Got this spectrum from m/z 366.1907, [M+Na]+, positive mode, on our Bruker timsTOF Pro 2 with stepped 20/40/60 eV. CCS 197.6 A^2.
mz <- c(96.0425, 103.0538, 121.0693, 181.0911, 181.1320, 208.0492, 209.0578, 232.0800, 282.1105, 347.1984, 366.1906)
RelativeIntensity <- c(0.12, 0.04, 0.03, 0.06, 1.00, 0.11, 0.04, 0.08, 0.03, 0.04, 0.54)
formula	C18H25N5O2
smiles	c1ccccc1-n1ccc(NC(=O)NCC(O)CN2CCCCC2)n1
name	1-[2-hydroxy-3-(piperidin-1-yl)propyl]-3-(1-phenyl-1H-pyrazol-3-yl)urea
